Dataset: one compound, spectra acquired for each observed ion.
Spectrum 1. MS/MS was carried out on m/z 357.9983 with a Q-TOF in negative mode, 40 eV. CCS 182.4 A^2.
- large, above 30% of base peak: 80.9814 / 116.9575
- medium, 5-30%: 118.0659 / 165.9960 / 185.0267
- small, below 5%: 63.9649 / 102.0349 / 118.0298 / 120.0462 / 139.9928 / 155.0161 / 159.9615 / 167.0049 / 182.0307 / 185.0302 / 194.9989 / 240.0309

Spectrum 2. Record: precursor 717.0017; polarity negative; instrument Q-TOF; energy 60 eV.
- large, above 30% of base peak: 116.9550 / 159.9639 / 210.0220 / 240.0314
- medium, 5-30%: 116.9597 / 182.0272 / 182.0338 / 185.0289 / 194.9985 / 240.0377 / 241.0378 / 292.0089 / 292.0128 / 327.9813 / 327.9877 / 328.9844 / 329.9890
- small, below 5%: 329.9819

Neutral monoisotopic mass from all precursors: 359.0056 from 357.9983 as [M-H]-, 359.0045 from 717.0017 as [2M-H]-.
1. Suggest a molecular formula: C14H14ClNO4S2
2. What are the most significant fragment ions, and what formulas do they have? from the [2M-H]- precursor, 327.9877 C13H11ClNO3S2-, 210.0220 C9H8NO3S-, 185.0289 C8H9O3S-, 182.0272 C8H8NO2S-, 159.9639 C5H3ClNOS-
3. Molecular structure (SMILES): O=C(NCc1ccc(S(=O)(=O)CCO)cc1)c1ccc(Cl)s1
